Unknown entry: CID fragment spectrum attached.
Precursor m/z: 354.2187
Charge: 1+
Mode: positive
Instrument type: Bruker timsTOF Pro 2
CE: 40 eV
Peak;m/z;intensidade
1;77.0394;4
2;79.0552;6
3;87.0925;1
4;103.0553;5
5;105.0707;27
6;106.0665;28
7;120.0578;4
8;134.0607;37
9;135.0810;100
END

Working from [M+H]+: M = 354.2187 - 1.0073 = 353.2114 Da.
Elemental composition C21H27N3O2 (+3.1 ppm, RDBE 10), picked from 30 formulas within 10 ppm.
What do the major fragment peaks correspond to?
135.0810 C9H11O+, loss of C12H17N3O
134.0607 C8H8NO+, loss of C13H20N2O
106.0665 C7H8N+, loss of C14H20N2O2
105.0707 C8H9+, loss of C13H19N3O2
103.0553 C8H7+, loss of C13H21N3O2
79.0552 C6H7+, loss of C15H21N3O2
77.0394 C6H5+, loss of C15H23N3O2; phenyl
Structure: COc1ccccc1C(C)N1CCN(C(=O)c2cc[nH]c2C2CC2)CC1 (C21H27N3O2).
